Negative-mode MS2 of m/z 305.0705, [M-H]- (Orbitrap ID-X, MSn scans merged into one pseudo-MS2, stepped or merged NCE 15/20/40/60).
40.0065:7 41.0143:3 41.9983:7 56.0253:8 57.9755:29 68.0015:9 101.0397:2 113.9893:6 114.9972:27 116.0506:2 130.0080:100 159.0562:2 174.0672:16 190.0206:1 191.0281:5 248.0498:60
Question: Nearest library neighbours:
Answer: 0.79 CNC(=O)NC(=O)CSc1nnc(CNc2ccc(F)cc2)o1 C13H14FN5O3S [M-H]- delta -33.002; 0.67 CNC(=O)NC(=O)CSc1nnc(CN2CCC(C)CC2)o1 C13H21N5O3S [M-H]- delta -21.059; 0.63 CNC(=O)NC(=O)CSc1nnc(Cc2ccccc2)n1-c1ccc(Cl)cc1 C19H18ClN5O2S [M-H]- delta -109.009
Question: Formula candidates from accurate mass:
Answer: C13H14N4O3S (-2.9 ppm), C7H13F3N4O6 (-3.1 ppm), C13H11F5N2O (-4.5 ppm), C11H19ClF3O2P (+4.7 ppm); 31 CHNOPSFCl formulas within 5 ppm
Question: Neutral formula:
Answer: C13H14N4O3S
Question: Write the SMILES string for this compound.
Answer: n1nc(SCC(=O)NC(=O)NC)oc1Cc1ccccc1
